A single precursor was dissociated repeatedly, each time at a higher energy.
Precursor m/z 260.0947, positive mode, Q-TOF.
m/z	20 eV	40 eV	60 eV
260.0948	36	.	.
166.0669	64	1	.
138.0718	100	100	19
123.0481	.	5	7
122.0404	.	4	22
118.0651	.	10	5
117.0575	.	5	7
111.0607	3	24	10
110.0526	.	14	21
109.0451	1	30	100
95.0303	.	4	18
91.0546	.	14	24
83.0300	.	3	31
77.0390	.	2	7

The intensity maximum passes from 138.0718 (C8H9FN+) at low energy to 109.0451 (C7H6F+) at high energy.
Question: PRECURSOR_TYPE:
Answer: [M+H]+
Question: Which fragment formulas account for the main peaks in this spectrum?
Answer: 166.0669 C9H9FNO+; 138.0718 C8H9FN+; 122.0404 C7H5FN+; 118.0651 C8H8N+; 111.0607 C7H8F+; 110.0526 C7H7F+; 109.0451 C7H6F+; 95.0303 C6H4F+
Question: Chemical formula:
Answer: C12H10FN5O
Question: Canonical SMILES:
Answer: Cc1ccc(NC(=O)Cn2cnnc2C#N)cc1F
